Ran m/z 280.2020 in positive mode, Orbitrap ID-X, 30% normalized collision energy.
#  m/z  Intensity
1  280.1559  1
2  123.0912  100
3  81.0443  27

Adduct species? [M+H]+
Formulas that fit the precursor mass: C15H25N3O2 (+0.2 ppm), C8H25N9S (-2.3 ppm), C10H26ClN7 (+3.2 ppm), C12H26FN3O3 (-3.9 ppm)
Molecular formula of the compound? C15H25N3O2
Q: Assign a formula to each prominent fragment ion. 123.0912 C7H11N2+, 81.0443 C4H5N2+
Double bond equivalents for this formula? 5
Which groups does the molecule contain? carboxylic acid; tertiary amine; piperidine; pyrazole
SMILES: CC(C)n1cc(CN2CCCC(CCC(=O)O)C2)cn1
